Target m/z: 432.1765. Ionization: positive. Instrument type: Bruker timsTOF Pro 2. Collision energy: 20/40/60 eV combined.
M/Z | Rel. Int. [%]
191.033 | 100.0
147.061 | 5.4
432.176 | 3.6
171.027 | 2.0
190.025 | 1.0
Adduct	[M+H]+
Neutral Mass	431.1679
Formula	C22H26FN3O3S
Rdbe	11
Smiles	N1(C(=O)C2CCCO2)CCN(CC(=O)NC(c2ccc(F)cc2)c2cccs2)CC1
